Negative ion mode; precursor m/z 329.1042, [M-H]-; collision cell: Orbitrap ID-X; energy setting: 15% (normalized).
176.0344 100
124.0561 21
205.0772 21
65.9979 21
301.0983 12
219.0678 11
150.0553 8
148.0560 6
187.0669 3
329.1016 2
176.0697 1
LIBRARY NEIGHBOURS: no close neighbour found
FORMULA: C16H15FN4O3
GROUPS: amide, alcohol, benzene ring, furan, aryl fluoride
SMILES: Cc1c(F)cccc1NC(=O)c1cn(CC(O)c2ccco2)nn1
